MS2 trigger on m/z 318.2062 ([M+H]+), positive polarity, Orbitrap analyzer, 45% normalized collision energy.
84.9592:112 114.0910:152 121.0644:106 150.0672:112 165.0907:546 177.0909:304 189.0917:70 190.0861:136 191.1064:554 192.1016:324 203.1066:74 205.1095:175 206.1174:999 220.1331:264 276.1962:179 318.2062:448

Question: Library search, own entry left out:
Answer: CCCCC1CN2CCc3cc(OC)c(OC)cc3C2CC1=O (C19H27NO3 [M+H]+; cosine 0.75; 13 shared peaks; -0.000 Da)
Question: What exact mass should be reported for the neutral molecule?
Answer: 317.1991
Question: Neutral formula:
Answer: C19H27NO3
Question: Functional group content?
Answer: ketone; methoxy; tertiary amine; benzene ring
Question: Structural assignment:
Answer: COc1cc2c(cc1OC)C1C(CC(C)C)C(=O)CCN1CC2
